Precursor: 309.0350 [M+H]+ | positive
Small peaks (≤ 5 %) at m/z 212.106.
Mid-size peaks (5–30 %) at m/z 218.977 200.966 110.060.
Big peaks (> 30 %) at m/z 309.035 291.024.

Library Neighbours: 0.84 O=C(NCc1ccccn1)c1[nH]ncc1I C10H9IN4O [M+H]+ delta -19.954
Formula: C12H13BrN4O
Groups: amide, pyridine, pyrazole, aryl bromide
Smiles: Cc1c(Br)c(C(=O)NCc2ccccn2)nn1C
Instrument: Orbitrap ID-X
Collision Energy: 20% (normalized)
